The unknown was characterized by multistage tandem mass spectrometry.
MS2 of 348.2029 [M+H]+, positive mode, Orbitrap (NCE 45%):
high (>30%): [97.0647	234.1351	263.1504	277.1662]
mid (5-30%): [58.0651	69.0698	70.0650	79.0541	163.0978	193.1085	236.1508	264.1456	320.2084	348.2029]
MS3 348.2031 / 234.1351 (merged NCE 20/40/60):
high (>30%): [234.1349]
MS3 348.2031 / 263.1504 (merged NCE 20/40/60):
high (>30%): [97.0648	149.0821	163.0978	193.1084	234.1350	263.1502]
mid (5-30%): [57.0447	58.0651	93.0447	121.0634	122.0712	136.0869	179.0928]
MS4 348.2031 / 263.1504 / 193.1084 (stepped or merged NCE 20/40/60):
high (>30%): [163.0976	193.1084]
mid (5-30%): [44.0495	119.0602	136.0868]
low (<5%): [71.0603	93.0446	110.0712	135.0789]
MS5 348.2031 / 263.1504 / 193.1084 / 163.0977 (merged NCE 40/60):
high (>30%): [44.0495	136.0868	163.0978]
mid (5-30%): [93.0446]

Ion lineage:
C17H26N5O3+, minus C6H10O2 gives C11H16N5O+
C17H26N5O3+, minus C4H7NO gives C13H19N4O2+, minus C4H6O gives C9H13N4O+, minus CH2O gives C8H11N4+
- Elemental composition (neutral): C17H25N5O3
- Structure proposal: CN1CCN(c2cc(N3CCOC4(CCCOC4)C3)ncn2)CC1=O
